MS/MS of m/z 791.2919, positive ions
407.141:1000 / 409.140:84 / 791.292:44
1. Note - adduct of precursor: [2M+Na]+
2. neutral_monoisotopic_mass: 384.1508
3. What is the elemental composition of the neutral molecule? C21H24N2O3S
4. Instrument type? Bruker timsTOF Pro 2
5. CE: 20 eV
6. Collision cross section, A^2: 283.5
